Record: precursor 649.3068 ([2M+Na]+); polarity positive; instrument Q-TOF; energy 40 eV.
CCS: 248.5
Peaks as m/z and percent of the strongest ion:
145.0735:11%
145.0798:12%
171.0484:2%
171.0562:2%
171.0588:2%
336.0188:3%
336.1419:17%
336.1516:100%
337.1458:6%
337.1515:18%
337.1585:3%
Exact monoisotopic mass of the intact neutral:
313.1590
MS2 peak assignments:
145.0735 C7H10N2Na+
Give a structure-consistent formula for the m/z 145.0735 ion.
C7H10N2Na+
Proposed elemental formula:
C18H20FN3O
What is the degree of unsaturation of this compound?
10
Structure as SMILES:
O=C(NCCc1ccccn1)NC1(c2ccc(F)cc2)CCC1
